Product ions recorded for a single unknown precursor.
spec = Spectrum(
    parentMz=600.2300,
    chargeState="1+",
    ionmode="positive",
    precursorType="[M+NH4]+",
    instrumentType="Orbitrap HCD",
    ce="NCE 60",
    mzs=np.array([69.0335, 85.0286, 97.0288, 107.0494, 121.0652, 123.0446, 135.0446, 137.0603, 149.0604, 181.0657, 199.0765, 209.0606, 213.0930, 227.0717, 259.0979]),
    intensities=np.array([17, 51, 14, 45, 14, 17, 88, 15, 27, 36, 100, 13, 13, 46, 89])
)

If [M+NH4]+ is correct, the neutral compound is 600.2300 - 18.0338 = 582.1962 Da.
With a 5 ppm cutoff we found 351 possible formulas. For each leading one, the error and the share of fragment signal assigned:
C39H31ClO3 0.0 ppm, 100%
C24H26F4N8O5 -0.1 ppm, 100%
C38H31O4P +0.3 ppm, 100%
C27H34O14 +2.3 ppm, 98%
Equal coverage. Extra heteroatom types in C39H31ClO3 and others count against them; C27H34O14 stands (+2.3 ppm, RDBE 11).
Here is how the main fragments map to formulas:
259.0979 C15H15O4+, loss of C12H23NO10
227.0717 C14H11O3+, loss of C13H27NO11
149.0604 C9H9O2+, loss of C18H29NO12
137.0603 C8H9O2+, loss of C19H29NO12
135.0446 C8H7O2+, loss of C19H31NO12
123.0446 C7H7O2+, loss of C20H31NO12
107.0494 C7H7O+, loss of C20H31NO13
85.0286 C4H5O2+, loss of C23H33NO12
69.0335 C4H5O+, loss of C23H33NO13
Substructures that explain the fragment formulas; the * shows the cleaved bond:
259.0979 *Oc1cc(O)cc(C=Cc2ccc(O*)c(OC)c2)c1
149.0604 *C=Cc1ccc(O*)c(OC)c1
137.0603 *C=Cc1cc(O)cc(O*)c1
135.0446 *C=Cc1cc(O)cc(O*)c1
Output: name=Gnetifolin K; formula=C27H34O14; smiles=COc1cc(C=Cc2cc(O)cc(OC3OC(CO)C(O)C(O)C3O)c2)ccc1OC1OC(CO)C(O)C(O)C1O
Similar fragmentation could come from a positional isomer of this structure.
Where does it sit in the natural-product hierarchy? Shikimates and Phenylpropanoids > Stilbenoids > Monomeric stilbenes
Occurrence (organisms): Gnetum gnemon
